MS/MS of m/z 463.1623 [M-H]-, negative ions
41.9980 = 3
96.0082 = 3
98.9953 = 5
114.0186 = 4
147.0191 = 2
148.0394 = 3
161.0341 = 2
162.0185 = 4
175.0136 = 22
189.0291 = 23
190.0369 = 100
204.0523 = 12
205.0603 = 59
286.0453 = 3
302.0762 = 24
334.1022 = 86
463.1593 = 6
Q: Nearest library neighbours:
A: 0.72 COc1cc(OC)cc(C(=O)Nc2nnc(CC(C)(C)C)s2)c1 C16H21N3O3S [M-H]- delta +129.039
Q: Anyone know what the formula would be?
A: C24H24N4O6
Q: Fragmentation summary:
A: 41.9980 CNO-
Q: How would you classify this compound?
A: Carboxylic acids and derivatives
Q: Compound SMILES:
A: COC(=O)C(Cc1c[nH]c2ccccc12)NC(=O)Cn1cnc2cc(OC)c(OC)cc2c1=O
Q: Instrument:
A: Orbitrap ID-X
Q: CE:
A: NCE 15/20/60 merged
